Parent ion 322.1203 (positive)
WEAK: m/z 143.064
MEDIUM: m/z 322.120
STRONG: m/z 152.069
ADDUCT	[M+H]+
NEUTRAL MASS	321.1123
CANDIDATE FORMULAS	C7H18ClF2N7O3 (+0.8 ppm), C13H18F3N3OS (+2.4 ppm), C10H20ClN7OS (-2.6 ppm), C13H13F2N7O (-6.0 ppm), C12H16N7O2P (+8.5 ppm); 51 CHNOPSFCl formulas within 10 ppm
FORMULA	C13H18F3N3OS
FRAGMENTS	152.069 C6H9F3N+
SMILES	CN(CCc1nccs1)C(=O)C1CCCN1CC(F)(F)F
INSTRUMENT	Bruker timsTOF Pro 2
COLLISION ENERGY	20 eV
CCS	163.0
